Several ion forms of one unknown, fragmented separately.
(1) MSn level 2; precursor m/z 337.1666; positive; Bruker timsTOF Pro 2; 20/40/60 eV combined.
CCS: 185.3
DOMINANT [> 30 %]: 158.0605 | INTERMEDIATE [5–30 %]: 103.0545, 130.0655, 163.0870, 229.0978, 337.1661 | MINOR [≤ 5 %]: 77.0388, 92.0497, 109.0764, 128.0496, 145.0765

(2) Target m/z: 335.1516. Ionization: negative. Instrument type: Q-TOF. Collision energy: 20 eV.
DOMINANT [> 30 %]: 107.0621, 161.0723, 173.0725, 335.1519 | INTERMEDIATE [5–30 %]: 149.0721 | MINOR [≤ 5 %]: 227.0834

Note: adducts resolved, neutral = 336.1593 from 337.1666 as [M+H]+; 336.1589 from 335.1516 as [M-H]-.
Q: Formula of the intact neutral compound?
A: C19H20N4O2
Q: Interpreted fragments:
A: from the [M-H]- precursor, 173.0725 C10H9N2O-; 161.0723 C9H9N2O-; 149.0721 C8H9N2O-; 107.0621 C6H7N2-
Q: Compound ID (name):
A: 3-[(1-methyl-1H-indol-3-yl)formamido]-N-(5-methylpyridin-2-yl)propanamide
Q: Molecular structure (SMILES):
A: Cc1ccc(NC(=O)CCNC(=O)c2cn(C)c3ccccc23)nc1
